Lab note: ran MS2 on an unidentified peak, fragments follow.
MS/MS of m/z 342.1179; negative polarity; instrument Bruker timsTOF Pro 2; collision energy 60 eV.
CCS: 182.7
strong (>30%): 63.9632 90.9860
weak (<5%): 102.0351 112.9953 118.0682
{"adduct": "[M-H]-", "neutral_mass": "343.1242", "precursor_ion": "C19H20NO3S-", "fragments": "90.9860 C2H3O2S-, 63.9632 O2S-", "formula": "C19H21NO3S", "rdbe": "10", "groups": "amide; sulfone; benzene ring", "smiles": "CC(NC(=O)C1CCS(=O)(=O)C1)(c1ccccc1)c1ccccc1"}
